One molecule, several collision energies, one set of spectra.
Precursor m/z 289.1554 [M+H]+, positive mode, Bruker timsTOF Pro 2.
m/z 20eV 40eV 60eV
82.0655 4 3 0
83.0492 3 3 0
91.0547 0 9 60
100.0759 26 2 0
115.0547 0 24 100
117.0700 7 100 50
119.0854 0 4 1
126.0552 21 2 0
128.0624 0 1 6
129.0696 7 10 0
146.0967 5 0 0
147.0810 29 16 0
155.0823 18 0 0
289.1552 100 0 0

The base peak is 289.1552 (C16H21N2O3+) when the collision energy is low and 115.0547 (C9H7+) when it is high.
1. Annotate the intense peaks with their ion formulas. 155.0823 C7H11N2O2+; 147.0810 C10H11O+; 126.0552 C6H8NO2+; 117.0700 C9H9+; 115.0547 C9H7+; 100.0759 C5H10NO+; 91.0547 C7H7+
2. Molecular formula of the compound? C16H20N2O3
3. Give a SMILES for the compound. O=C(NCc1cccc2c1CCOC2)N1CC2CC2(O)C1
